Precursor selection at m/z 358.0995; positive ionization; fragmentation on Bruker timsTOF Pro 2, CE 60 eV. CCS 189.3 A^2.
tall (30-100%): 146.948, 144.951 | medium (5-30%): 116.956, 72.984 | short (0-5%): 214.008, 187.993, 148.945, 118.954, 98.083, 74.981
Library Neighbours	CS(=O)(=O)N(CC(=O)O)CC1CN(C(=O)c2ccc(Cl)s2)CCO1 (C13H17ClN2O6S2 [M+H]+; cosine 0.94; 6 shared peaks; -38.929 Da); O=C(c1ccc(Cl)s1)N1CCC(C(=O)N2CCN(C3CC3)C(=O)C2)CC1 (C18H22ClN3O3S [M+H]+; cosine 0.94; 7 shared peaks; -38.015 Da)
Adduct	[M+H]+
Formula	C15H20ClN3O3S
Smiles	O=C(CN1CCN(C(=O)c2ccc(Cl)s2)CC1)N1CCOCC1
Name	2-[4-(5-chlorothiophene-2-carbonyl)piperazin-1-yl]-1-(morpholin-4-yl)ethan-1-one
